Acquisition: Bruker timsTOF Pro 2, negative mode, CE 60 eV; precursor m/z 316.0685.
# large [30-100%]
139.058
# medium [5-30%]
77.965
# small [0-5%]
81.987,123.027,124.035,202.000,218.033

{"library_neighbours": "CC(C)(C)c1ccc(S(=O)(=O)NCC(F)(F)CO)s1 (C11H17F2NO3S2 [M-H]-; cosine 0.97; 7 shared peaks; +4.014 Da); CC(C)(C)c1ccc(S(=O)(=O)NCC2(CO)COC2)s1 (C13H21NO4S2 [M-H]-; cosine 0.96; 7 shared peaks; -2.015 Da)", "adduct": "[M-H]-", "candidate_formulas": "C13H19NO4S2 (+0.7 ppm), C14H18ClFNO2P (+3.2 ppm), C12H22Cl2FNOS (-8.0 ppm); 56 CHNOPSFCl formulas within 10 ppm", "formula": "C13H19NO4S2", "precursor_ion": "C13H18NO4S2-", "fragments": "139.058 C8H11S-, 81.987 C4H2S-, 77.965 NO2S-", "name": "2-(5-tert-butylthiophene-2-sulfonamido)pent-4-enoic acid", "smiles": "C=CCC(NS(=O)(=O)c1ccc(C(C)(C)C)s1)C(=O)O"}
